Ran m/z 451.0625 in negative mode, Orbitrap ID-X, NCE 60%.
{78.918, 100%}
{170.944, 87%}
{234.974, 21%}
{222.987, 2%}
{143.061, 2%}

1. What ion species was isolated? [M+HCOO]-
2. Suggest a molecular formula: C17H19BrN4O3
3. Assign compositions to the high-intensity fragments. 170.944 C6H4BrO-, 78.918 Br-
4. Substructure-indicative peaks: 78.918 = bromide
5. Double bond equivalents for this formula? 10
6. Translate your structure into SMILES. CC(Oc1ccc(Br)cc1)C(=O)Nc1cnn(CC(=O)NC2CC2)c1
